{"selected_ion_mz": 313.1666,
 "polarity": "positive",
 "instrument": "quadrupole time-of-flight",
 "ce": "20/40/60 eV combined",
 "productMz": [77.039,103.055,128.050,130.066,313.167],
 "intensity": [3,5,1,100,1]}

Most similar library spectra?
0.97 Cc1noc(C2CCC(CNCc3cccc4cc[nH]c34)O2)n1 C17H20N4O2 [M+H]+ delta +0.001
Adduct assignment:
[M+H]+
Mass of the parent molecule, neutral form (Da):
312.1586
From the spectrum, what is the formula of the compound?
C17H20N4O2
Functional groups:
secondary amine; benzene ring; indole
Any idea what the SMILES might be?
Cc1noc(C2CCC(CNCc3cccc4[nH]ccc34)O2)n1
What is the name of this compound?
[(1H-indol-4-yl)methyl]({[(2R,5S)-5-(3-methyl-1,2,4-oxadiazol-5-yl)oxolan-2-yl]methyl})amine
